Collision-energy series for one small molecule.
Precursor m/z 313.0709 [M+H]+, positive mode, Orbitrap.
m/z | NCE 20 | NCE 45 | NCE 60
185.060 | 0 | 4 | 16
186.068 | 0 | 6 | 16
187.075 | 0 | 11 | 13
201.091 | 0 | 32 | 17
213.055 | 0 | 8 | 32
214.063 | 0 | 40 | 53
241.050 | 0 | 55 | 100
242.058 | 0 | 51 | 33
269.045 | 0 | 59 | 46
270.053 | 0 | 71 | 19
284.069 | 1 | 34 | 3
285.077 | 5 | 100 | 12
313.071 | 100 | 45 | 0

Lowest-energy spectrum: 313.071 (C17H13O6+) on top. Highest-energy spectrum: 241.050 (C14H9O4+) on top.
Question: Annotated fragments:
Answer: 285.077 C16H13O5+, 284.069 C16H12O5+, 270.053 C15H10O5+, 269.045 C15H9O5+, 242.058 C14H10O4+, 241.050 C14H9O4+, 214.063 C13H10O3+, 213.055 C13H9O3+
Question: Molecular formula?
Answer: C17H12O6
Question: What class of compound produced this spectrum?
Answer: Furanocoumarins
Question: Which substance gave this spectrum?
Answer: AFLATOXIN B1
Question: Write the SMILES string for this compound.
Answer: COc1cc2c(c3oc(=O)c4c(c13)CCC4=O)C1C=COC1O2
Question: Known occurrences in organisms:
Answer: Homo sapiens
